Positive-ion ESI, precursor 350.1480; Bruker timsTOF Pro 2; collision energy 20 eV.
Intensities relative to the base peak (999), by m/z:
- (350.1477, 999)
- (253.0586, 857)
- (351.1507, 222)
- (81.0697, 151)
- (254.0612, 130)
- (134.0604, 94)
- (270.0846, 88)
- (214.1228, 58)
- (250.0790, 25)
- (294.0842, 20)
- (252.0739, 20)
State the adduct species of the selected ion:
[M+H]+
Neutral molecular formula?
C18H18F3N3O
Suggested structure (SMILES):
CC12CC(CN1C(=O)c1ccc(Cn3ccc(C(F)(F)F)n3)cc1)C2
